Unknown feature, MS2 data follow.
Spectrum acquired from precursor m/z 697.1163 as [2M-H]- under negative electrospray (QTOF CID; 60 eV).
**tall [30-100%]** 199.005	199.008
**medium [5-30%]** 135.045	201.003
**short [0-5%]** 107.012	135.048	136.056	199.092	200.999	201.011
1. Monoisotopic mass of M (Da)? 349.0620
2. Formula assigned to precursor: C32H29N2O12S2-
3. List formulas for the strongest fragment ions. 199.008 C8H7O4S-; 135.045 C8H7O2-
4. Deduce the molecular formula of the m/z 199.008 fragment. C8H7O4S-
5. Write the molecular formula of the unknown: C16H15NO6S
6. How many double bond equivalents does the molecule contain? 10
7. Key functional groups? carboxylic acid; sulfonamide; benzene ring
8. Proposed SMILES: O=C(O)C(NS(=O)(=O)c1ccc2c(c1)OCCO2)c1ccccc1
